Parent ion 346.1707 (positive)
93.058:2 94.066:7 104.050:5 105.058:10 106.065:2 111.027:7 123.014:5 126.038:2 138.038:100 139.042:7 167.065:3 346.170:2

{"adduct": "[M+H]+", "formula": "C17H23N5OS", "smiles": "CN1C(=O)CC(CNCc2cnc(C3CC3)s2)C1c1cnn(C)c1", "instrument": "Bruker timsTOF Pro 2", "collision_energy": "stepped 20/40/60 eV"}
